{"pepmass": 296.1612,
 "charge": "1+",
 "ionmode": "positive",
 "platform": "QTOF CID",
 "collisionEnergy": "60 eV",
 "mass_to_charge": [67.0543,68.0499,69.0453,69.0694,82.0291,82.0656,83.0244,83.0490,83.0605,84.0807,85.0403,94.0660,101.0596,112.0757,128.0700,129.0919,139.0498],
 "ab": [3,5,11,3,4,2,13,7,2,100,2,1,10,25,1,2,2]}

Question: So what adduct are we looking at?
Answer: [M+H]+
Question: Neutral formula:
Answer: C14H21N3O4
Question: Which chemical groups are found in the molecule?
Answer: ester, amide, piperidine
Question: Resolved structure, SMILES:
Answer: C(Cc1nc(C)no1)C(=O)N1CCCC(C(=O)OCC)C1
